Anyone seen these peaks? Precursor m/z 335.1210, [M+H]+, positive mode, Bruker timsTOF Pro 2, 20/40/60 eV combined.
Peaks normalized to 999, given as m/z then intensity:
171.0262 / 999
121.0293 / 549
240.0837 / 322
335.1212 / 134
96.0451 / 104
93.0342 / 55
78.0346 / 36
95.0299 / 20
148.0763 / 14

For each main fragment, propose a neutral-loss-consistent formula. 240.0837 C12H12F2NO2+, 171.0262 C8H5F2O2+
Top-ranked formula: C17H16F2N2O3
Structural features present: amide, benzene ring, pyridine, pyrrolidine
Please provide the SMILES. O=C(c1ccc(OC(F)F)cc1)N1CCC(Oc2ccccn2)C1
